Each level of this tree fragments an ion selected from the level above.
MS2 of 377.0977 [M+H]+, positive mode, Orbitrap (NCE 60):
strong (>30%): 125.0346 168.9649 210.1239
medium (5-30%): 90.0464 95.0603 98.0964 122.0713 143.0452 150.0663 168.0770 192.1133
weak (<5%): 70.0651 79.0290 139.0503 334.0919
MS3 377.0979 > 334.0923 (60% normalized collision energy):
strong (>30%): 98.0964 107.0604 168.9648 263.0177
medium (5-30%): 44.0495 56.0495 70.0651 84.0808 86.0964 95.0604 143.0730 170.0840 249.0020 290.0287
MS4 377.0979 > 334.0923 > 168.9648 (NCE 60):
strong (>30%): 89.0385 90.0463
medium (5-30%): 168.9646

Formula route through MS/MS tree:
C17H22BrN4O+ -(CHNO)-> C16H21BrN3+ -(C9H15N3)-> C7H6Br+
Which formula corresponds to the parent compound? C17H21BrN4O. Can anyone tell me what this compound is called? N-[(4-BROMOPHENYL)METHYL]-7-PROPYL-5H,6H,7H,8H-IMIDAZO[1,2-A]PYRAZINE-2-CARBOXAMIDE. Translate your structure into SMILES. CCCN1CCn2cc(C(=O)NCc3ccc(Br)cc3)nc2C1.
